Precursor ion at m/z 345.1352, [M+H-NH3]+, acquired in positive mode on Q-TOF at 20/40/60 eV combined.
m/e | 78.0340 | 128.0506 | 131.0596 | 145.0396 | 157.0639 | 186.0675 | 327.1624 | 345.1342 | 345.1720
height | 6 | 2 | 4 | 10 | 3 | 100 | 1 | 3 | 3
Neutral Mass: 361.1539
Candidate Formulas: C20H19N5O2 (+1.7 ppm), C10H25F2N7OS2 (+4.1 ppm), C12H24ClN9S (-5.3 ppm); 65 CHNOPSFCl formulas within 10 ppm
Formula: C20H19N5O2
Fragments: 186.0675 C10H8N3O+; 131.0596 C8H7N2+; 78.0340 C5H4N+
Groups: amide; benzene ring; pyridine; pyrazole
Smiles: Cc1c(C(=O)N2Cc3ccccc3CC2C(N)=O)cnn1-c1ccccn1
